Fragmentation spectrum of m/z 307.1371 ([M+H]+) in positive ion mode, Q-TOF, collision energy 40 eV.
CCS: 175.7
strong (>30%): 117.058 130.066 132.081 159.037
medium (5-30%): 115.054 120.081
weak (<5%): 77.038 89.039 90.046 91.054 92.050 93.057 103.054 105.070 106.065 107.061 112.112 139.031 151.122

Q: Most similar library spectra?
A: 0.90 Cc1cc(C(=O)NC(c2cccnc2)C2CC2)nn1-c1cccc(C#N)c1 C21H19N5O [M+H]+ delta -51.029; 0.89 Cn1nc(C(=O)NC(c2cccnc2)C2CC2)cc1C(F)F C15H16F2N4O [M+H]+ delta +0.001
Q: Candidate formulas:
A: C15H16F2N4O (+2.0 ppm), C13H21F2N2O2P (-3.4 ppm), C15H24F2S2 (+3.5 ppm), C14H20F2O5 (+6.3 ppm), C10H19FN6O2S (+7.8 ppm); 34 CHNOPSFCl formulas within 10 ppm
Q: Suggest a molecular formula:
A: C15H16F2N4O
Q: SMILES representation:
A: Cn1nc(C(=O)NCC2CC2c2cccnc2)cc1C(F)F
